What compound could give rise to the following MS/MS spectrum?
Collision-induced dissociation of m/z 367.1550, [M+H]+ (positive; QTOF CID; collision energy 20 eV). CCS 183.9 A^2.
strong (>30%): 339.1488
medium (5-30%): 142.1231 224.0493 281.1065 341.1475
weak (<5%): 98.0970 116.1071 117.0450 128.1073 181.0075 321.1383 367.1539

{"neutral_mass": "366.1474", "precursor_ion": "C15H23N6O3S+", "formula": "C15H22N6O3S", "rdbe": "8", "groups": "tertiary amine, sulfonamide, benzene ring, morpholine", "name": "N-[2-(2,6-dimethylmorpholin-4-yl)ethyl]-3-(1H-1,2,3,4-tetrazol-1-yl)benzene-1-sulfonamide", "smiles": "n1(-c2cccc(S(=O)(=O)NCCN3CC(C)OC(C)C3)c2)cnnn1"}
